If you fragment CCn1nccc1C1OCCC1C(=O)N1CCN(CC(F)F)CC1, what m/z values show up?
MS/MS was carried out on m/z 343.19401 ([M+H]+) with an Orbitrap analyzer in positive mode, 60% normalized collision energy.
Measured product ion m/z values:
42.03369:161[C2H4N+] 56.04924:205[C3H6N+] 65.01946:101[C2H3F2+] 68.04918:127[C4H6N+] 69.03317:468[C4H5O+] 70.02844:805[C3H4NO+] 84.06790:306[C4H8N2+] 88.05543:118[C4H7FN+] 92.03036:322[C3H4F2N+] 108.06167:330[C4H8F2N+] 109.07578:90[C6H9N2+] 112.06287:143[C5H8N2O+] 120.06170:247[C5H8F2N+] 132.06179:146[C6H8F2N+] 134.07745:107[C6H10F2N+] 135.07269:999[C5H9F2N2+] 148.08056:254[C6H10F2N2+] 149.08843:202[C6H11F2N2+] 151.10404:102[C6H13F2N2+] 177.08347:434[C7H11F2N2O+]
